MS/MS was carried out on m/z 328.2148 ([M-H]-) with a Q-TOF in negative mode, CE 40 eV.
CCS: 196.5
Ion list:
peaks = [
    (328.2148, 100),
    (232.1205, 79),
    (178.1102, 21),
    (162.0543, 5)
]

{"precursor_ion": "C18H26N5O-", "formula": "C18H27N5O", "groups": "amide; secondary amine; piperazine; pyrimidine", "smiles": "O=C(Nc1cnc(N2CCNCC2)nc1)C1CC2(CCCCC2)C1", "name": "N-[2-(piperazin-1-yl)pyrimidin-5-yl]spiro[3.5]nonane-2-carboxamide"}
